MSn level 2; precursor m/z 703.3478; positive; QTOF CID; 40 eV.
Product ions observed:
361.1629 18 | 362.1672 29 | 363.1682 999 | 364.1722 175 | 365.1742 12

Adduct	[2M+Na]+
Formula	C20H24N2O3
